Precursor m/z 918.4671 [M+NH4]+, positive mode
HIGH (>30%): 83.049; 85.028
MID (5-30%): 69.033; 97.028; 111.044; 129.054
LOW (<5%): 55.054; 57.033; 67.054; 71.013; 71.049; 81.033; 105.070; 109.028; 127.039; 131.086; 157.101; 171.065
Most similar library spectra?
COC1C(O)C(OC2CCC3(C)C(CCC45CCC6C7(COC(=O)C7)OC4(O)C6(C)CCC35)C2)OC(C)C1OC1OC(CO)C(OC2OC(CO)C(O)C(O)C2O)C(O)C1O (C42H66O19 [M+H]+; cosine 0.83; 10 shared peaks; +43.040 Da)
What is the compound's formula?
C44H68O19
Major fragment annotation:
129.054 C6H9O3+, 97.028 C5H5O2+, 85.028 C4H5O2+, 71.049 C4H7O+, 69.033 C4H5O+
Structure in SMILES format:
COC1CC(OC2CCC3(C)C(CCC4C3CCC3(C)C(C5=CC(=O)OC5)C(OC(C)=O)CC43O)C2)OC(C)C1OC1OC(COC2OC(CO)C(O)C(O)C2O)C(O)C(O)C1O
Can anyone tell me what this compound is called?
challenge-055
Occurrence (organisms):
Nerium oleander
Which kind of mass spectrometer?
Orbitrap ID-X
Which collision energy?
60% (normalized)
